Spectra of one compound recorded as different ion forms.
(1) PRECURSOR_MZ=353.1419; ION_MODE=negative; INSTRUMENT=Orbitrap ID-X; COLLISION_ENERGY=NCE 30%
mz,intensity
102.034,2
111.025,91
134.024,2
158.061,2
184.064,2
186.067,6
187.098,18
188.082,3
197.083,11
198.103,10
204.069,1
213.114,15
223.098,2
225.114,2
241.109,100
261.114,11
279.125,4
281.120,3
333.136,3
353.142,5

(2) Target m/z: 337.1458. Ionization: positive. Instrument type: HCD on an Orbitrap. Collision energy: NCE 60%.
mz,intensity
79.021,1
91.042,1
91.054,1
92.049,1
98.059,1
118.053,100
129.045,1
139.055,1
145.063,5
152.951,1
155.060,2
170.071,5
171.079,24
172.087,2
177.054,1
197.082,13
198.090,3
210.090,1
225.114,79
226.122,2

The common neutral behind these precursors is 354.1492 from 353.1419 as [M-H]-, 354.1491 from 337.1458 as [M+H-H2O]+.
Molecular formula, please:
C19H19FN4O2
Peak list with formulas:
from the [M-H]- precursor, 261.114 C16H13N4-; 241.109 C13H13N4O-; 213.114 C12H13N4-; 187.098 C10H11N4-; 111.025 C6H4FO-
Structure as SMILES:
CCc1nc(-c2ccccc2NC(=O)C(C)Oc2ccccc2F)n[nH]1
Name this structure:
N-[2-(3-ethyl-1H-1,2,4-triazol-5-yl)phenyl]-2-(2-fluorophenoxy)propanamide
